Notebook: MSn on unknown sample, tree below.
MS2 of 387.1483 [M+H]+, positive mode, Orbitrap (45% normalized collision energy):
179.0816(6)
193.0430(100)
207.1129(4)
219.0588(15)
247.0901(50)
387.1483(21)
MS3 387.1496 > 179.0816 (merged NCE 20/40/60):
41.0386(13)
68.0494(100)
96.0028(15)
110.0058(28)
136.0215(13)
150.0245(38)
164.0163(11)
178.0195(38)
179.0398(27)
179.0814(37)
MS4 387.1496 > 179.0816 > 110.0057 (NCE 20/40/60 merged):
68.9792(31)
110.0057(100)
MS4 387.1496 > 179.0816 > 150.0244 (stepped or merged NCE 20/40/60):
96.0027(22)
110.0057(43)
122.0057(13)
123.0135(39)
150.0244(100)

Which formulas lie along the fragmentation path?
C19H23N4O3S+ -(C10H12N2OS)-> C9H11N2O2+
FORMULA: C19H22N4O3S
SMILES: COc1ccc2sc(N3CCC(N4CC(=O)N(C5CC5)C4=O)CC3)nc2c1
NAME: 3-cyclopropyl-1-[1-(5-methoxy-1,3-benzothiazol-2-yl)piperidin-4-yl]imidazolidine-2,4-dione
